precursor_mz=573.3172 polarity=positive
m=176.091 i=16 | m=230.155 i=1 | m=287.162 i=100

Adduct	[2M+H]+
Formula	C14H18N6O
Groups	lactam
Smiles	CC1NC(=O)CCC1Nc1nccn2c(C3CC3)nnc12
Instrument	Bruker timsTOF Pro 2
Collision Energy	40 eV
Ccs	222.9
